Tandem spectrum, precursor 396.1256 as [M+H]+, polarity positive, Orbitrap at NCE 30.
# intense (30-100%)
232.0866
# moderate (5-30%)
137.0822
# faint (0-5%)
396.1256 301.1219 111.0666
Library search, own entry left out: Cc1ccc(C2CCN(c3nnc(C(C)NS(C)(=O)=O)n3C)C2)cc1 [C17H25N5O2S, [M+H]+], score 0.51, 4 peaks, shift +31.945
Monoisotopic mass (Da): 395.1183
What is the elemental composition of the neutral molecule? C17H22ClN5O2S
2D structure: CS(=O)(=O)NC(C)c1nnc(N2CC=C(c3cccc(Cl)c3)CC2)n1C
